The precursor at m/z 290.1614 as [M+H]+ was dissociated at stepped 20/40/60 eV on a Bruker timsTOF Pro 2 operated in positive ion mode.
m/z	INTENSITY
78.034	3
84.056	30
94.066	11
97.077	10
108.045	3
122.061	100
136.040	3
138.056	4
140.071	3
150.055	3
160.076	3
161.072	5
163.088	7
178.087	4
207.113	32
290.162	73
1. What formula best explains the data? C14H19N5O2
2. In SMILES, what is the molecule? C(NC1CCOC1c1ccc(OC)nc1)c1cnnn1C
